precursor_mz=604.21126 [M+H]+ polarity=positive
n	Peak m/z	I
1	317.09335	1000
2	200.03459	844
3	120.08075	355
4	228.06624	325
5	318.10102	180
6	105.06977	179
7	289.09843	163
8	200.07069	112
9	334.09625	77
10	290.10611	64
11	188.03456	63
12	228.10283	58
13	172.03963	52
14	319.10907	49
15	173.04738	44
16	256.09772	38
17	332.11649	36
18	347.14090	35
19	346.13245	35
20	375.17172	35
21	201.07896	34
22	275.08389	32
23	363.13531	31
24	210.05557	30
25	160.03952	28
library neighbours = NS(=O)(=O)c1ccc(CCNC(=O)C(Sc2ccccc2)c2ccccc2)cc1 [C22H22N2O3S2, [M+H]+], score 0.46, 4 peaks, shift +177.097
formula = C32H33N3O7S
precursor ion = C32H34N3O7S+
class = Organoheterocyclic compounds > Quinolines and derivatives > Pyrroloquinolines
groups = amide; lactam; methoxy; sulfonamide; benzene ring; pyridine
smiles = c1(OC)ccccc1CC(=O)NS(=O)(=O)Cc1ccc(N2Cc3c(c(OCC)c4cccnc4c3OCC)C2=O)c(C)c1
instrument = Orbitrap ID-X
collision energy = 60% (normalized)
